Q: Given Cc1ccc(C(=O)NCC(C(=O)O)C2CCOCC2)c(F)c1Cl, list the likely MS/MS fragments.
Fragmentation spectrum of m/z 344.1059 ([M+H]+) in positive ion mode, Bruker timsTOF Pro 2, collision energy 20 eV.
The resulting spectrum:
**BIG PEAKS (over 30%)** 95.0493 [C6H7O+] 139.0760 326.0958 [C16H18ClFNO3+]
**MID-SIZE PEAKS (5 to 30%)** 95.0858 [C7H11+] 171.0015 [C8H5ClFO+] 188.0282 [C8H8ClFNO+] 200.0281 [C9H8ClFNO+]
**SMALL PEAKS (up to 5%)** 83.0494 [C5H7O+] 97.0645 [C6H9O+] 298.0996 [C15H18ClFNO2+] 308.0852 [C16H16ClFNO2+] 344.1055 [C16H20ClFNO4+]
Ion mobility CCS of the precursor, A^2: 177.8
